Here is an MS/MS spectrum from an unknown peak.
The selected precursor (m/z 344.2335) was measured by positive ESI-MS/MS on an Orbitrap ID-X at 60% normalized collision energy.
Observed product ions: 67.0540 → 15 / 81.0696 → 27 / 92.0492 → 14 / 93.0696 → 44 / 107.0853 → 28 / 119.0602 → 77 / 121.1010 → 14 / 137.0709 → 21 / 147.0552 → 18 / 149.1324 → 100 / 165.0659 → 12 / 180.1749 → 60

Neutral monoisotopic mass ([M+H]+): 344.2335 - 1.0073 = 343.2262 Da
Only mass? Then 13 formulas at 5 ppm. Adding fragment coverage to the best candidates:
C20H29N3O2 +0.7 ppm, 100%
C13H29N9S -1.3 ppm, 91%
C17H30FN3O3 -2.6 ppm, 75%
C15H30ClN7 +3.2 ppm, 70%
Checked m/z 137.0709 again - fits C7H9N2O+ under C20H29N3O2, nothing fits under C13H29N9S.
The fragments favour C20H29N3O2 (+0.7 ppm; RDBE 8).
Assigned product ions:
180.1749 C12H22N+, loss of C8H8N2O2
149.1324 C11H17+, loss of C9H13N3O2
137.0709 C7H9N2O+, loss of C13H21NO
119.0602 C7H7N2+, loss of C13H23NO2
107.0853 C8H11+, loss of C12H19N3O2
93.0696 C7H9+, loss of C13H21N3O2
81.0696 C6H9+, loss of C14H21N3O2
In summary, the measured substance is CN(CC12CC3CC(CC(C3)C1)C2)C(=O)c1cn[nH]c1C1CCOC1, of composition C20H29N3O2.
